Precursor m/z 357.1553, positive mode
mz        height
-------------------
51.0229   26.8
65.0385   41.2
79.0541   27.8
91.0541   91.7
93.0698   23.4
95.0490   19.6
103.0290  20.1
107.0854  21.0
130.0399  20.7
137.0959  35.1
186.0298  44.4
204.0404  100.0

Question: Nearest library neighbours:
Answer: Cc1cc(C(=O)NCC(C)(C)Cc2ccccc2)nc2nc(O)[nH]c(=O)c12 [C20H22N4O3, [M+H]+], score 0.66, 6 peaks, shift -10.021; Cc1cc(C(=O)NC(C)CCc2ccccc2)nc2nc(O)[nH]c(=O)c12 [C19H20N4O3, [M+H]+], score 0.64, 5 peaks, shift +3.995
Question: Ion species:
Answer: [M+H]+
Question: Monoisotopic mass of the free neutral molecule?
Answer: 356.1485
Question: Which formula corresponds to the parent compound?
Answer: C18H20N4O4
Question: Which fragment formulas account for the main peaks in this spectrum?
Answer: 204.0404 C9H6N3O3+; 186.0298 C9H4N3O2+; 91.0541 C7H7+
Question: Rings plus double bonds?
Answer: 11
Question: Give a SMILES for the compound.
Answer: Cc1cc(C(=O)NC2C3CCOC3C23CCC3)nc2[nH]c(=O)[nH]c(=O)c12
Question: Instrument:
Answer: Orbitrap ID-X, MSn scans merged into one pseudo-MS2
Question: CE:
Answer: stepped or merged NCE 20/30/40/60
